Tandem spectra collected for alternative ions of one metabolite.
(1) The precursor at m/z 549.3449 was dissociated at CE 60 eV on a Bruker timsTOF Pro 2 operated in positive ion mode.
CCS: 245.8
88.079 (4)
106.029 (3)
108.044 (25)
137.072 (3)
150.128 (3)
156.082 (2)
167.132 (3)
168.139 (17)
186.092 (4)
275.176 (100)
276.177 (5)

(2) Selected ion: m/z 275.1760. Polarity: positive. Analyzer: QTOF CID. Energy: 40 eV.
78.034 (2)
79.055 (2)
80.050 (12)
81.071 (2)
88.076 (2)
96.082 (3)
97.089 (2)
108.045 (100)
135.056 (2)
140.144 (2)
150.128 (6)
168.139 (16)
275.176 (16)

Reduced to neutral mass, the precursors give 274.1688 from 549.3449 as [2M+H]+; 274.1687 from 275.1760 as [M+H]+.
From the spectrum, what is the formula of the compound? C16H22N2O2
Label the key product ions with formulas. from the [2M+H]+ precursor, 275.176 C16H23N2O2+, 186.092 C12H12NO+, 168.139 C10H18NO+, 137.072 C7H9N2O+, 108.044 C6H6NO+
Give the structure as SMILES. CC1(C)CN(C(=O)c2cccnc2)CC2(CCCC2)O1
